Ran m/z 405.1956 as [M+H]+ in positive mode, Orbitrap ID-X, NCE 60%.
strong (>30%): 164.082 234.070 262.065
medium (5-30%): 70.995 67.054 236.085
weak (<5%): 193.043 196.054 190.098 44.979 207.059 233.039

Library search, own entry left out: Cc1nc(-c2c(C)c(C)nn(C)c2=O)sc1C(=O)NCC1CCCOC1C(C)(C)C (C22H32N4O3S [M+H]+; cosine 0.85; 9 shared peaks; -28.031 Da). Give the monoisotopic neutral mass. 404.1882. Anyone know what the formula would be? C20H28N4O3S. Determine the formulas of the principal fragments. 262.065 C12H12N3O2S+, 234.070 C11H12N3OS+, 67.054 C5H7+. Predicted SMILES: Cc1nc(-c2c(C)c(C)nn(C)c2=O)sc1C(=O)NCC(O)C1CCCCC1.
